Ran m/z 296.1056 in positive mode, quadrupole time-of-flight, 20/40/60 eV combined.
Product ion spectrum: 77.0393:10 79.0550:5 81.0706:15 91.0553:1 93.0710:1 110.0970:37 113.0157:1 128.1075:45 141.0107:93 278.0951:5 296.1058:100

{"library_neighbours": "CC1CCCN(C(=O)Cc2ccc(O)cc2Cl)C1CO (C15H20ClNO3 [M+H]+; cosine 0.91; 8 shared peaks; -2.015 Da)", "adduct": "[M+H]+", "neutral_mass": "295.0975", "formula": "C15H18ClNO3", "precursor_ion": "C15H19ClNO3+", "fragments": "141.0107 C7H6ClO+, 128.1075 C7H14NO+, 110.0970 C7H12N+", "groups": "amide; phenol; alcohol; benzene ring; pyrrolidine; aryl chloride", "smiles": "O=C(Cc1ccc(O)cc1Cl)N1CC2CCC(O)C2C1", "name": "2-(2-chloro-4-hydroxyphenyl)-1-{4-hydroxy-octahydrocyclopenta[c]pyrrol-2-yl}ethan-1-one"}
